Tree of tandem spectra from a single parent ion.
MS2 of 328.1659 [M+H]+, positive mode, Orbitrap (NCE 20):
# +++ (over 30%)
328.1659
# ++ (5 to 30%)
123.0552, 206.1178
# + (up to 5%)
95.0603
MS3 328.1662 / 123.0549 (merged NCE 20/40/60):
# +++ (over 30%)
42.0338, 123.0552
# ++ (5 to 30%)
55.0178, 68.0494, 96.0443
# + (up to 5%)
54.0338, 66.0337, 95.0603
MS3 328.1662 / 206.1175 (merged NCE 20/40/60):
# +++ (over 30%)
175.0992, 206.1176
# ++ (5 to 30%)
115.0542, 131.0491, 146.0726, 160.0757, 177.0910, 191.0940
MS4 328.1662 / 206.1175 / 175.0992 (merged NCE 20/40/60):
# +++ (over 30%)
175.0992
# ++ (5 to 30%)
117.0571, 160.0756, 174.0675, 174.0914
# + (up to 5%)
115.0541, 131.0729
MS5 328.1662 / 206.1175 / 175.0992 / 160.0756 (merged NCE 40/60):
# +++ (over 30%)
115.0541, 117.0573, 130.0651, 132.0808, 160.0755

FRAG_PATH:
C18H22N3O3+, minus C12H15NO2 gives C6H7N2O+
C18H22N3O3+, minus C6H6N2O gives C12H16NO2+, minus CH3O gives C11H13NO+, minus CH3 gives C10H10NO+
formula: C18H21N3O3
smiles: COc1cc2c(cc1OC)CCN(C(=O)c1ccnnc1C)CC2
